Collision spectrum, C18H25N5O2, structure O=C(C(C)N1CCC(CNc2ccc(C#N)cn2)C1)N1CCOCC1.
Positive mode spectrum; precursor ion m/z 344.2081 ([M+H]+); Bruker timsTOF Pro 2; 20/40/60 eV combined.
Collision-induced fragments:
344.209 (0.579) C18H26N5O2+; 229.145 (1.000) C13H17N4+; 186.103 (0.036) C11H12N3+; 184.087 (0.042) C11H10N3+; 172.088 (0.459) C10H10N3+;
157.064 (0.060); 155.061 (0.020) C10H7N2+; 144.056 (0.030) C8H6N3+; 132.056 (0.171) C7H6N3+; 130.041 (0.045) C7H4N3+;
110.097 (0.297) C7H12N+; 103.029 (0.098) C6H3N2+; 82.065 (0.028) C5H8N+
Collision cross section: 183.5
